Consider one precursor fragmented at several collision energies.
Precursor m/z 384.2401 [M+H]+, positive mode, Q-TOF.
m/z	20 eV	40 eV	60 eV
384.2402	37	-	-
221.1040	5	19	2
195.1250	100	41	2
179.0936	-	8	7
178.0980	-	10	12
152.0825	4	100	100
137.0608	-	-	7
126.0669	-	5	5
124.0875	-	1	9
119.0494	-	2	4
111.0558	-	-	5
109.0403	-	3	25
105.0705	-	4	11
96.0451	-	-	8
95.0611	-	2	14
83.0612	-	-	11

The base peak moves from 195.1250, C9H15N4O+, at the lowest energy to 152.0825, C7H10N3O+, at the highest.
Assigned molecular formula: C21H29N5O2. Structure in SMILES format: COc1ccnc(N2CCN(C(=O)NCC(C)(C)c3ccccc3C)CC2)n1.
